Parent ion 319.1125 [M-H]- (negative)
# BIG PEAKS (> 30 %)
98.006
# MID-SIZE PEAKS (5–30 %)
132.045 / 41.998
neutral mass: 320.1195
formula: C16H20N2O3S
diagnostic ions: 41.998 = cyanate
groups: alcohol, urea, benzene ring, thiophene
smiles: c1(C(CNC(=O)Nc2cccs2)OCCO)ccc(C)cc1
instrument: Orbitrap ID-X
collision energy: NCE 30
